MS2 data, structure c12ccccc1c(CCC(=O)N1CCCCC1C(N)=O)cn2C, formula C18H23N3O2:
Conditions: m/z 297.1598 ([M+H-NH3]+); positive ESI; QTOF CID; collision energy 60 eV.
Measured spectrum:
Intense	143.073 [C10H9N+],144.081 [C10H10N+]
Moderate	77.039 [C6H5+],84.081 [C5H10N+],103.055,115.055 [C9H7+],117.070,127.054 [C10H7+],128.050 [C9H6N+]
Faint	91.055
